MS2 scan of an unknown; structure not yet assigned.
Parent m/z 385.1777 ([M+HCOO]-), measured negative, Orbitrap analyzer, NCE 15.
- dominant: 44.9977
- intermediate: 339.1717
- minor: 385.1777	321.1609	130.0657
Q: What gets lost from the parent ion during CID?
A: CH2O2 (formic acid from the adduct) to 339.1717
Q: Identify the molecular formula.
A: C20H24N2O3
Q: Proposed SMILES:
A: CC(C)Oc1ccccc1CNC(=O)NC1c2ccccc2CC1O
